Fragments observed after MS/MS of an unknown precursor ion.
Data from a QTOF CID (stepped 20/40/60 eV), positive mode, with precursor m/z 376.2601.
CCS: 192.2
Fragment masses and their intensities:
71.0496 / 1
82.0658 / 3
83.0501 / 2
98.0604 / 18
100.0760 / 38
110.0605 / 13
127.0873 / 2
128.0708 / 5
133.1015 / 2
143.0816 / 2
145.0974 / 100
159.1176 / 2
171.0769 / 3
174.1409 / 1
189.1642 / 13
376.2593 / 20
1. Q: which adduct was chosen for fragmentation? [M+H]+
2. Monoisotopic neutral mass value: 375.2522
3. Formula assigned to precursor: C21H34N3O3+
4. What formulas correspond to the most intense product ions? 189.1642 C14H21+, 145.0974 C6H13N2O2+, 110.0605 C6H8NO+, 100.0760 C5H10NO+, 98.0604 C5H8NO+
5. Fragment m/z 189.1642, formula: C14H21+
6. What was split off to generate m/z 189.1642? C7H13N3O3
7. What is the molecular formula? C21H33N3O3
8. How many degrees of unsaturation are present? 7
9. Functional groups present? amide, alcohol, urea, benzene ring, piperidine
10. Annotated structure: C(=O)(NCCc1c(C)cc(C(C)(C)C)cc1C)N1CCC(O)(C(N)=O)CC1
